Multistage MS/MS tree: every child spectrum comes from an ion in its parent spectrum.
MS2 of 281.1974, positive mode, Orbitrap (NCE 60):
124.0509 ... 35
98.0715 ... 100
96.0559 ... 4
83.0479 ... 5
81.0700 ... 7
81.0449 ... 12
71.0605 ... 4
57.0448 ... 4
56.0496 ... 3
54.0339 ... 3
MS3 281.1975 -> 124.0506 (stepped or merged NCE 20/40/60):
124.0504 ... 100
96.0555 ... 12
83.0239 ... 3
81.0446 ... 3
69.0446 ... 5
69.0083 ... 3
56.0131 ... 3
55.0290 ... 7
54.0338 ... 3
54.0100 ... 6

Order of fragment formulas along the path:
C14H25N4O2+ -(C9H19NO)-> C5H6N3O+
- Note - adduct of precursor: [M+H]+
- Empirical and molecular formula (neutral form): C14H24N4O2
- Annotated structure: Cn1nccc1NC(=O)NC(C)(CO)C1CCCCC1
